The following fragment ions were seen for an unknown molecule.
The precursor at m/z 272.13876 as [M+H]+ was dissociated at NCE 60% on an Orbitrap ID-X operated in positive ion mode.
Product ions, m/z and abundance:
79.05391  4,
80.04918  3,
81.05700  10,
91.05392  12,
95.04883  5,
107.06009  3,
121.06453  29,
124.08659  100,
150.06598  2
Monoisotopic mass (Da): 271.1321. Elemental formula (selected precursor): C15H18N3O2+. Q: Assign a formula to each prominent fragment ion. 124.08659 C6H10N3+; 121.06453 C8H9O+; 91.05392 C7H7+. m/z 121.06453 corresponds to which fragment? C8H9O+. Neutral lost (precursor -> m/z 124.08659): C9H8O2. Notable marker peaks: 91.05392 = benzyl/tropylium. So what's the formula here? C15H17N3O2. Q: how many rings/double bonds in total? 9. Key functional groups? amide; methoxy; benzene ring. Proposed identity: N-(5,6-dimethylpyridazin-3-yl)-2-(3-methoxyphenyl)acetamide. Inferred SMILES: COc1cccc(CC(=O)Nc2cc(C)c(C)nn2)c1.
